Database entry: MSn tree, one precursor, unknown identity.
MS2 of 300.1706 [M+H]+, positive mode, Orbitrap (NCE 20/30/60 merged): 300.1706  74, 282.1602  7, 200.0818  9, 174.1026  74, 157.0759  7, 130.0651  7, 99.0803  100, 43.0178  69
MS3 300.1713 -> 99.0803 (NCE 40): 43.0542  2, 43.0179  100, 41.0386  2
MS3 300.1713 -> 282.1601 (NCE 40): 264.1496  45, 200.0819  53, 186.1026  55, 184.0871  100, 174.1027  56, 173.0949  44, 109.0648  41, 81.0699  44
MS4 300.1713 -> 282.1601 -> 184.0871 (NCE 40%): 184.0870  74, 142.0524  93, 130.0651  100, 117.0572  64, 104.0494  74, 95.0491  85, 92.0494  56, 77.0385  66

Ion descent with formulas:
C17H22N3O2+ -(C11H11N3O)-> C6H11O+
C17H22N3O2+ -(H2O)-> C17H20N3O+ -(C6H10O)-> C11H10N3+
- What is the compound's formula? C17H21N3O2
- Tentative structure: Cc1cn(-c2ccccc2)nc1NC(=O)C1OC(C)CC1C
